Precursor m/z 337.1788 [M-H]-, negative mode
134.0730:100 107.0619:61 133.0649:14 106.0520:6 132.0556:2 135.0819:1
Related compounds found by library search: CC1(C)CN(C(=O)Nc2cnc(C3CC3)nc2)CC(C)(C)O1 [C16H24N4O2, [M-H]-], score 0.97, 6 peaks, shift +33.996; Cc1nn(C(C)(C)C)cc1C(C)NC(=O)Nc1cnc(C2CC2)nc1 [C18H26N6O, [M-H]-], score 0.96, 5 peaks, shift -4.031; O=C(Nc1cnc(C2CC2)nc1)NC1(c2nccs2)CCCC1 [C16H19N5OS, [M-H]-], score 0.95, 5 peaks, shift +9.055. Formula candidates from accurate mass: C15H31FN2OS2 (-0.3 ppm), C20H25F3O (+1.0 ppm), C18H22N6O (+1.7 ppm), C15H23FN6O2 (-1.7 ppm), C12H27ClN6O3 (+8.2 ppm); 36 CHNOPSFCl formulas within 10 ppm. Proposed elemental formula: C18H22N6O. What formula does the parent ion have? C18H21N6O-. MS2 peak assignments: 134.0730 C7H8N3-; 107.0619 C6H7N2-; 106.0520 C6H6N2-. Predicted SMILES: O=C(NCc1ccc(N2CCCC2)nc1)Nc1cnc(C2CC2)nc1. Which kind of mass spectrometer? Bruker timsTOF Pro 2. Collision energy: 60 eV. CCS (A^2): 199.1.
